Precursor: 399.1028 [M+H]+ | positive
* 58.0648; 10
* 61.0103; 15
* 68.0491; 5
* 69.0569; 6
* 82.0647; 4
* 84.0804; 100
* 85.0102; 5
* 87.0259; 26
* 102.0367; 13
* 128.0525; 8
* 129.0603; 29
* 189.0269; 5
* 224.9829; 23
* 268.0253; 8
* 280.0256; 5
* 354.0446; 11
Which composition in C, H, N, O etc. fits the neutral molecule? C15H21F3N2O3S2. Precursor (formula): C15H22F3N2O3S2+. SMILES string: CN(C)CC1CSCCCN1S(=O)(=O)c1ccc(OC(F)(F)F)cc1. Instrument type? Orbitrap ID-X. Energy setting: 45% (normalized).
